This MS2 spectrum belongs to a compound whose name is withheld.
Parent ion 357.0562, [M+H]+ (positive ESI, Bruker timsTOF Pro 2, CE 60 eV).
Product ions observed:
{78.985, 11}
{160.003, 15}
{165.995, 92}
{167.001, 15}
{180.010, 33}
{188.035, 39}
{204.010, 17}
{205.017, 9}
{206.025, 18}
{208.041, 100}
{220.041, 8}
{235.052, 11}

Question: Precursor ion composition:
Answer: C12H16F3N2O3S2+
Question: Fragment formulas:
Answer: 78.985 CH3O2S+
Question: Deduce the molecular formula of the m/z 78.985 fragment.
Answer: CH3O2S+
Question: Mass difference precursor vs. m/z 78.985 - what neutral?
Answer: C11H13F3N2OS
Question: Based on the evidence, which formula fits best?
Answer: C12H15F3N2O3S2
Question: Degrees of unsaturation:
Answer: 5
Question: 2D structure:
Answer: FC(F)(F)c1csc(C2CCCN(C(=O)CS(C)(=O)=O)C2)n1
Question: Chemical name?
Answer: 2-methanesulfonyl-1-{3-[4-(trifluoromethyl)-1,3-thiazol-2-yl]piperidin-1-yl}ethan-1-one
